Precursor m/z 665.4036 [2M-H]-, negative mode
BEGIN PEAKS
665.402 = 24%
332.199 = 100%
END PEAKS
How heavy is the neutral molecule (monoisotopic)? 333.2052
Top-ranked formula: C18H27N3O3
Unsaturation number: 7
Which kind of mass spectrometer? Bruker timsTOF Pro 2
Collision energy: 20 eV
CCS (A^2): 267.1
